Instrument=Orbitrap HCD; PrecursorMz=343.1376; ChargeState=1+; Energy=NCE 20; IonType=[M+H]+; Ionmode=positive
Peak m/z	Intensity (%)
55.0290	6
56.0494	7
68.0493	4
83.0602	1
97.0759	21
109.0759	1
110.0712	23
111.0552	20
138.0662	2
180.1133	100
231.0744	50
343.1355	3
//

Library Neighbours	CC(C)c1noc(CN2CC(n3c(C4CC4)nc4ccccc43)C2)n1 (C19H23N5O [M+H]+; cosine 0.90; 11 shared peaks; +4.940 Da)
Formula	C15H17F3N4O2
Smiles	CC(C)c1noc(CN2CC(Oc3ccnc(C(F)(F)F)c3)C2)n1
